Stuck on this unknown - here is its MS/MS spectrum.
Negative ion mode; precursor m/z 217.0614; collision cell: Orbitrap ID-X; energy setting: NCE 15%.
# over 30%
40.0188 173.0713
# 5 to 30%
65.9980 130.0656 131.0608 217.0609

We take [M-H]-, so the intact neutral weighs 217.0614 + 1.0073 = 218.0687 Da.
6 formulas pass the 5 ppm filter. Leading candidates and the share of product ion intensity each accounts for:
C9H12F2N2S -1.1 ppm, 40%
C6H11ClN6O +1.8 ppm, 42%
C11H10N2O3 -2.1 ppm, 100%
Evidence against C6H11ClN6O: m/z 173.0713 is matched only by C10H9N2O- from C11H10N2O3.
Given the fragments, C11H10N2O3 is the most plausible formula (-2.1 ppm; RDBE 8).
Key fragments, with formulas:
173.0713 C10H9N2O-, loss of carbon dioxide (CO2)
131.0608 C8H7N2-, loss of C3H2O3
65.9980 C3NO-, loss of C8H9NO2
Substructures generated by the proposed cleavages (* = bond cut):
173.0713 *c1cc(=O)n(-c2ccc(C)cc2)[nH]1
The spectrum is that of 1-(4-methylphenyl)-5-oxo-2,5-dihydro-1H-pyrazole-3-carboxylic acid, C11H10N2O3, SMILES Cc1ccc(-n2[nH]c(C(=O)O)cc2=O)cc1.
